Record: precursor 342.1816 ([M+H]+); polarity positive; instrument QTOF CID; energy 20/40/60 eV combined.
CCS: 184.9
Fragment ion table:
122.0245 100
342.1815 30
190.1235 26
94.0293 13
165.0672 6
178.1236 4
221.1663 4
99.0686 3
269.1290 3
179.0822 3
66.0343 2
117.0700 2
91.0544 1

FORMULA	C19H23N3O3
SMILES	CN(CC1OCCN(C)C1c1ccccc1)C(=O)c1ccc(O)nc1
